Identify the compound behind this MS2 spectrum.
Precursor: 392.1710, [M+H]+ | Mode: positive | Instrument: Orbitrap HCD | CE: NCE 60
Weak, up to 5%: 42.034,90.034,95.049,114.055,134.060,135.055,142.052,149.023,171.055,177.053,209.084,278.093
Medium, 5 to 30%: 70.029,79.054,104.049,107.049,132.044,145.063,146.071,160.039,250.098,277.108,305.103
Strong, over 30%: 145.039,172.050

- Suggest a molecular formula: C21H21N5O3
- Substructure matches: amide, benzene ring, morpholine
- Compound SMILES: Cc1c(NC(=O)c2ccc(-n3cnnc3)cc2)cccc1C(=O)N1CCOCC1
